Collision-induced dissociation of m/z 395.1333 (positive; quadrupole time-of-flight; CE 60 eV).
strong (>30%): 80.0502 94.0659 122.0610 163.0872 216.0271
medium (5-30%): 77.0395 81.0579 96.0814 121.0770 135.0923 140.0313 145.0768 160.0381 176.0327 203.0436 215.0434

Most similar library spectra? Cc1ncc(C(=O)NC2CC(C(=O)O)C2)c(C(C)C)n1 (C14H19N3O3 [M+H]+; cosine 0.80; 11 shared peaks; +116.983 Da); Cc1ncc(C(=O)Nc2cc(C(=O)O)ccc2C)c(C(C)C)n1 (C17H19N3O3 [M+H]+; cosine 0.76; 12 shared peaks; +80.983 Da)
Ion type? [M+H]+
Which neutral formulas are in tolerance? C13H23N4O8P (+1.7 ppm), C18H17F3N4O3 (+1.9 ppm), C15H30Cl2FO4P (+4.4 ppm), C15H21F3N4O3S (-6.7 ppm); 163 CHNOPSFCl formulas within 10 ppm
Formula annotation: C18H17F3N4O3
Parent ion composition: C18H18F3N4O3+
What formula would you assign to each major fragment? 216.0271 C9H5F3NO2+, 215.0434 C9H6F3N2O+, 203.0436 C8H6F3N2O+, 176.0327 C7H5F3NO+, 160.0381 C7H5F3N+
Give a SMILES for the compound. Cc1ncc(C(=O)Nc2cc(C(F)(F)F)cc3c2OCC(=O)N3)c(C(C)C)n1
